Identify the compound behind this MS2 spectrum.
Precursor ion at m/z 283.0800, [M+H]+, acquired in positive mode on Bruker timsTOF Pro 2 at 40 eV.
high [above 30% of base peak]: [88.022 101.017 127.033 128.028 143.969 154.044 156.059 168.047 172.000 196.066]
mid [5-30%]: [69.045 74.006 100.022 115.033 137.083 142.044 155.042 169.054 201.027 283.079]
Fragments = 156.059 C6H10N3S+; 154.044 C6H8N3S+; 128.028 C4H6N3S+; 127.033 C5H7N2S+; 101.017 C3H5N2S+
Formula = C10H14N6S2
Rdbe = 7
Groups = aniline nitrogen; piperazine
Smiles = CCc1nsc(N2CCN(c3ncns3)CC2)n1
